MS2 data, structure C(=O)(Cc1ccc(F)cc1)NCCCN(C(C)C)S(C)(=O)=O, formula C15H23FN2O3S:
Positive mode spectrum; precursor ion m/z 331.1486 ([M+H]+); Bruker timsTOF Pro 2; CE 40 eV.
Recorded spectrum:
83.0304 3
108.0123 48
109.0461 100
136.0436 48
150.0597 3
153.0700 44
154.0692 4
194.0986 15
